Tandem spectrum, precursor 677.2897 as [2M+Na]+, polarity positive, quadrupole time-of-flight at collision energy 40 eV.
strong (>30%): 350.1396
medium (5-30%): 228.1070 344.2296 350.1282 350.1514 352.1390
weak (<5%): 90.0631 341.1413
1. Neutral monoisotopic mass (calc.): 327.1504
2. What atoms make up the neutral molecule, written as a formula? C16H25NO4S
3. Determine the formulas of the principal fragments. 350.1396 C16H25NNaO4S+
4. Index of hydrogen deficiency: 5
